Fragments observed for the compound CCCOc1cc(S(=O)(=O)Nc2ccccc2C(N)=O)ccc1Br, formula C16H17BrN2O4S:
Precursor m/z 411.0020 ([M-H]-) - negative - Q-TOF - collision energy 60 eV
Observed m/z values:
strong (>30%): 78.919 [Br-]
medium (5-30%): 153.058 169.937 [C6H3BrO-] 210.965 260.978 303.983
weak (<5%): 90.035 [C6H4N-] 117.051 181.058 195.055 223.051 285.972
Ion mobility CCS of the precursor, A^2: 250.8
